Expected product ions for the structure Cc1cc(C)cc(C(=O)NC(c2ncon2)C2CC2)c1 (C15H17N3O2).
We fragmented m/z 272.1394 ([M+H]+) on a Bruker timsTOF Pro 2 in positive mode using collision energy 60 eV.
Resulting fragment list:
{"ms2": {"77.0389": [999, "C6H5+"],"78.0340": [80, "C5H4N+"],"79.0546": 815,"91.0549": [47, "C7H7+"],"103.0549": [576, "C8H7+"],"105.0705": [969, "C8H9+"],"133.0654": [79, "C9H9O+"]}}
Ion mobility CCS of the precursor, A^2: 164.2
